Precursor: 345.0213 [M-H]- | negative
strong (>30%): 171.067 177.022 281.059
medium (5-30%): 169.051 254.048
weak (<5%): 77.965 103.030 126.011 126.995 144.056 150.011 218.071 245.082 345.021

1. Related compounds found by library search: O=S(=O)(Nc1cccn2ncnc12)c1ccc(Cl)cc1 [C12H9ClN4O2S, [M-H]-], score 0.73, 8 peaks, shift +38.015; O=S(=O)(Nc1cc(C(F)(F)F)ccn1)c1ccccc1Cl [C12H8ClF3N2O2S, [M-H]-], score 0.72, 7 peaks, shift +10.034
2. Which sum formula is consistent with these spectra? C15H11ClN4O2S
3. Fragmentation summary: 171.067 C9H7N4-, 169.051 C9H5N4-
4. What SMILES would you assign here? O=S(=O)(Nc1ccc(-c2cncnc2)cn1)c1cccc(Cl)c1
5. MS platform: Orbitrap ID-X
6. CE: NCE 45
